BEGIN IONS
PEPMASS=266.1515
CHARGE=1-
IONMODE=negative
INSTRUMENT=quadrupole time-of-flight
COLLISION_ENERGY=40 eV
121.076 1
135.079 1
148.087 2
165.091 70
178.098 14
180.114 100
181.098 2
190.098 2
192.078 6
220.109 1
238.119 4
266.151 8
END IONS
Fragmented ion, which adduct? [M-H]-. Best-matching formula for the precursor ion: C13H20N3O3-. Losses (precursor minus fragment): C2H4 (ethylene) to 238.119, C4H8O2 (C4H8O2) to 178.098. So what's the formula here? C13H21N3O3. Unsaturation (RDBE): 5. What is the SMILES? CCOCC(=O)Nc1cc(C2CCCOC2)nn1C.
